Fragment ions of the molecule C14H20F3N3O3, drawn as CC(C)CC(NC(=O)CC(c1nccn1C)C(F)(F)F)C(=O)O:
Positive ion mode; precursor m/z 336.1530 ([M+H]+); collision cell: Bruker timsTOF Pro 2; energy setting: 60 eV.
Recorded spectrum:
96.0250 5
106.0531 3 C6H6N2+
107.0610 20
113.0517 14
122.0218 8 C4H3F3N+
137.0517 35
157.0579 37
163.0486 100 C6H6F3N2+
177.0643 12 C7H8F3N2+
205.0591 23 C8H8F3N2O+
